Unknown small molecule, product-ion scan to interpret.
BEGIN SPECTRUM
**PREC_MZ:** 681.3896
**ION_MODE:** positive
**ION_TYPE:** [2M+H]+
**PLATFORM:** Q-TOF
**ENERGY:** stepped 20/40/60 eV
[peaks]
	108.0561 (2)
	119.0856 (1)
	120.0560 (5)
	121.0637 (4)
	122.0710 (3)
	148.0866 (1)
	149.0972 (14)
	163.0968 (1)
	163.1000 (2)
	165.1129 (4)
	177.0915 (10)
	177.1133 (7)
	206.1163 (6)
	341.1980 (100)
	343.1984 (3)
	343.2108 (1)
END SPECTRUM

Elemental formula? C19H24N4O2. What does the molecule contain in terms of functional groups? amide, benzene ring, piperazine. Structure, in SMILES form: Cc1cc(C)c(OCC(=O)N2CCN(c3cnccn3)CC2)c(C)c1.
